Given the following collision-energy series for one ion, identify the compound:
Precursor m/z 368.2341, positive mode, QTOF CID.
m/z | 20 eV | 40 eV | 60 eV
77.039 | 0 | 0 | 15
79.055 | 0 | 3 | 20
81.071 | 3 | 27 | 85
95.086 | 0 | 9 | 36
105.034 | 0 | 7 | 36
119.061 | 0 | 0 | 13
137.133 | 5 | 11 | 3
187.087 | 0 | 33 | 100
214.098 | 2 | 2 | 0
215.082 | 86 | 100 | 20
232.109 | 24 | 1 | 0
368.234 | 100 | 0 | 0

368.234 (C22H30N3O2+) dominates at low energy and 187.087 (C11H11N2O+) at high energy.
{"adduct": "[M+H]+", "fragments": "232.109 C12H14N3O2+, 215.082 C12H11N2O2+, 187.087 C11H11N2O+, 137.133 C10H17+, 119.061 C7H7N2+, 95.086 C7H11+, 81.071 C6H9+, 79.055 C6H7+", "formula": "C22H29N3O2", "smiles": "c1ccccc1-c1nnc(CCCC(=O)NC2CC3CCC2(C)C3(C)C)o1"}
